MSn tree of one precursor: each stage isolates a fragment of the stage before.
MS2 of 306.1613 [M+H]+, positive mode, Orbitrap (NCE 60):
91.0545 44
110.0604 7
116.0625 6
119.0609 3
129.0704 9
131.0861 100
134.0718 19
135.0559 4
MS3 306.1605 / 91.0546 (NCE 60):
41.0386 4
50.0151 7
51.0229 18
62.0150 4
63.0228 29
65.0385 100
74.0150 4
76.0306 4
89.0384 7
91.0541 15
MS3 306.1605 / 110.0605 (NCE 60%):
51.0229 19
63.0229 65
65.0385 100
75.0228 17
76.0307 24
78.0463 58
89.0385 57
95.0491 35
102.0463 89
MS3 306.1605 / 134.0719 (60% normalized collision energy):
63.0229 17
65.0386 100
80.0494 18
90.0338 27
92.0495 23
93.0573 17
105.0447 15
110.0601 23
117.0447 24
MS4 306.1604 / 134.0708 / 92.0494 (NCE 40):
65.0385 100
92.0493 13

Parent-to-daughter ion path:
C19H20N3O+, minus C12H13N3O gives C7H7+
C19H20N3O+, minus C12H12O gives C7H8N3+, minus CH2N2 gives C6H6N+
Q: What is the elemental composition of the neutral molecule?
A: C19H19N3O
Q: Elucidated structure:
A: Cc1cccnc1-c1noc(CC2CCCc3ccccc32)n1
